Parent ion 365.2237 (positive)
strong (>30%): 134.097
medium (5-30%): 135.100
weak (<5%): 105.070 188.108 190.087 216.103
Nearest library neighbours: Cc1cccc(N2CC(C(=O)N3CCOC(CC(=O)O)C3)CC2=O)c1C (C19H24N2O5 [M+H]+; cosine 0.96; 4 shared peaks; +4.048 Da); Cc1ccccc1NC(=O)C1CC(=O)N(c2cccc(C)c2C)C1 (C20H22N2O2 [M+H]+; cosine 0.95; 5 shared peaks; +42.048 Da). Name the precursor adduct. [M+H]+. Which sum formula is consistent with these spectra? C23H28N2O2. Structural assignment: Cc1cccc(N2CC(C(=O)Nc3c(C)cccc3C(C)C)CC2=O)c1C. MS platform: Bruker timsTOF Pro 2. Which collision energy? 40 eV. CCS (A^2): 192.4.
